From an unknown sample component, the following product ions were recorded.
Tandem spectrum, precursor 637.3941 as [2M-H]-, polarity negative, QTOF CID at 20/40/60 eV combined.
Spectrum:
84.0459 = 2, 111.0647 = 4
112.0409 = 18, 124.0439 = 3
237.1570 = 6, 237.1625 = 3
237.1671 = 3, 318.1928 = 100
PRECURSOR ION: C32H49N10O4-
FRAGMENTS: 318.1928 C16H24N5O2-, 112.0409 C5H6NO2-
FORMULA: C16H25N5O2
GROUPS: amide, lactam
SMILES: CC1CCC(N2CC(C(=O)N(C)Cc3nnc[nH]3)CC2=O)CC1
NAME: N-methyl-1-(4-methylcyclohexyl)-5-oxo-N-[(4H-1,2,4-triazol-3-yl)methyl]pyrrolidine-3-carboxamide
